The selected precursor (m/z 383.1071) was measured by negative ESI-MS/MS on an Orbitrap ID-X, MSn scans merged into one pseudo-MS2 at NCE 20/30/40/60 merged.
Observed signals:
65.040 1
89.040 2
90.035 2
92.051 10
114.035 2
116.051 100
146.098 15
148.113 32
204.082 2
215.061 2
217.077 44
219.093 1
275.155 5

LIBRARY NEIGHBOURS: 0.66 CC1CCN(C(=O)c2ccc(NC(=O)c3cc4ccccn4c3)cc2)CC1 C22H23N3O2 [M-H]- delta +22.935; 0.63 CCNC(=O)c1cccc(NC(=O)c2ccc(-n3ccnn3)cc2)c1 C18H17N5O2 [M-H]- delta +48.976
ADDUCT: [M-H]-
FORMULA: C20H20N2O4S
PRECURSOR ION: C20H19N2O4S-
FRAGMENTS: 148.113 C10H14N-; 146.098 C10H12N-; 116.051 C8H6N-; 92.051 C6H6N-
SMILES: CCCCN(c1ccccc1C(=O)O)S(=O)(=O)c1cccc2cccnc12
